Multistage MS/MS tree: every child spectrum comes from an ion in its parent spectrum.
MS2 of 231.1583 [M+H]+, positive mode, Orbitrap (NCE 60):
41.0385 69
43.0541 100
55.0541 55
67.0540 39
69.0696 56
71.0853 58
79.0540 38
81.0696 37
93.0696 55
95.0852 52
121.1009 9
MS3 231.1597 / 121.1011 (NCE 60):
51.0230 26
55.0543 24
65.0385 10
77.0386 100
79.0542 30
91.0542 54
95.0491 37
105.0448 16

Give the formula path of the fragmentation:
C12H23O4+, minus C3H10O4 gives C9H13+
formula: C12H22O4
class: Organoheterocyclic compounds / Oxolanes
smiles: CCC(O)C(C)C1CCC(C(C)C(=O)O)O1
